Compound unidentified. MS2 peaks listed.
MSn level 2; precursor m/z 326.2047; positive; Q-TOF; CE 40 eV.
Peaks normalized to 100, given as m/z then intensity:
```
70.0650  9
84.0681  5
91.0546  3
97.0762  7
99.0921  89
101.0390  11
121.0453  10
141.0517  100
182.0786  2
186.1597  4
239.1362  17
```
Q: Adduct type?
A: [M+H]+
Q: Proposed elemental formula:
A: C17H25F2N3O
Q: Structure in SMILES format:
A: CC(C)NC(=O)CN1CCN(C(C)c2cccc(F)c2F)CC1
